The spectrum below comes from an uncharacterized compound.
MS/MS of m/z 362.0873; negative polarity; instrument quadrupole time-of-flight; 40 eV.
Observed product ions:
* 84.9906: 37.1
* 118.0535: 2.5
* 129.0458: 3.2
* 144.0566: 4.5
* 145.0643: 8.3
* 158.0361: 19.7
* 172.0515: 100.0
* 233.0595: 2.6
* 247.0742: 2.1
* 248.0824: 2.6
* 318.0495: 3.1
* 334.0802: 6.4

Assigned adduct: [M-H]-. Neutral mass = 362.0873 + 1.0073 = 363.0946 Da.
Accurate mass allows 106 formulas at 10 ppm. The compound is C16H12F3N5O2 (+0.7 ppm, 12 rings plus double bonds).
Interpretation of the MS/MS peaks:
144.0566 C8H6N3-, loss of C8H5F3N2O2
84.9906 CF3O-, loss of C15H11N5O
Substructures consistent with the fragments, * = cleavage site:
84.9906 *OC(F)(F)F
Correct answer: n1ncn(-c2ccc(C)c(NC(=O)c3ccc(OC(F)(F)F)cc3)c2)n1 with formula C16H12F3N5O2
